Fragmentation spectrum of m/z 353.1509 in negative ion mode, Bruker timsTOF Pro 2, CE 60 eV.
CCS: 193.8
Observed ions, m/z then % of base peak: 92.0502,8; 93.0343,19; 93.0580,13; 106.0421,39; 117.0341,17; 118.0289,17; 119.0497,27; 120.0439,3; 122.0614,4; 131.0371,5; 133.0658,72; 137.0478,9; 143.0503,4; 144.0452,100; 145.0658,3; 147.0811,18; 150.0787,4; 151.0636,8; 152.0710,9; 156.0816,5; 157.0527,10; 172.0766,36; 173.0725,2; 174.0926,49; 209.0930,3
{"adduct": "[M-H]-", "neutral_mass": "354.1580", "formula": "C20H22N2O4", "groups": "ester, amide, methoxy, benzene ring, furan", "smiles": "COC(=O)c1c(C)[nH]c(C(=O)N(C)C(C)c2cc3ccccc3o2)c1C", "name": "methyl 5-{[1-(1-benzofuran-2-yl)ethyl](methyl)carbamoyl}-2,4-dimethyl-1H-pyrrole-3-carboxylate"}
